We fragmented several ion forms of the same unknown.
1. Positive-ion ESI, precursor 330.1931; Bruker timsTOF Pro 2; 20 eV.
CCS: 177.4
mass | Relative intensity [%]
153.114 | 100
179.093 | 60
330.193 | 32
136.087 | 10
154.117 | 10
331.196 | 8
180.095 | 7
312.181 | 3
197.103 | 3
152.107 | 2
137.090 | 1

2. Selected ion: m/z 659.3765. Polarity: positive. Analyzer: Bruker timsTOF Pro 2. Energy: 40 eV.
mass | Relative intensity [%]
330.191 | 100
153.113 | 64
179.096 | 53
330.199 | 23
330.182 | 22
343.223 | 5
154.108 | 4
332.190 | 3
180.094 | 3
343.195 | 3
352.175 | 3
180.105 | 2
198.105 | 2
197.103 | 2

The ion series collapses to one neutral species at 329.1858 from 330.1931 as [M+H]+, 329.1846 from 659.3765 as [2M+H]+.
1. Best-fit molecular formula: C17H23N5O2
2. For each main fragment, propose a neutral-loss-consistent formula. from the [M+H]+ precursor, 312.181 C17H22N5O+, 179.093 C8H11N4O+, 153.114 C7H13N4+, 136.087 C7H10N3+
3. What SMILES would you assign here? O=C(NCc1nnc2n1CCCC2)NC(CO)Cc1ccccc1
4. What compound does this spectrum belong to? 1-[(2S)-1-hydroxy-3-phenylpropan-2-yl]-3-({5H,6H,7H,8H-[1,2,4]triazolo[4,3-a]pyridin-3-yl}methyl)urea
